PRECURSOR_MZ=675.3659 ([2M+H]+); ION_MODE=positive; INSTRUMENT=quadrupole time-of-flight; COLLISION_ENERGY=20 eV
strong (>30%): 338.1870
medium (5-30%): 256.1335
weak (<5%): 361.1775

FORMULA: C20H23N3O2
SMILES: Cc1cc2occ(CC(=O)N3CCCC3c3cnn(C)c3)c2cc1C
